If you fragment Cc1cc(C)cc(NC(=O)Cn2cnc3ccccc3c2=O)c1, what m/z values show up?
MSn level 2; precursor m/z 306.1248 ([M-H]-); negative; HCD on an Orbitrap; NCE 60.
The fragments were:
159.0556(16%) [C9H7N2O-] 145.0400(100%) [C8H5N2O-] 131.0608(5%) [C8H7N2-] 102.0343(6%) [C7H4N-] 92.0500(2%) 41.9980(10%) [CNO-]
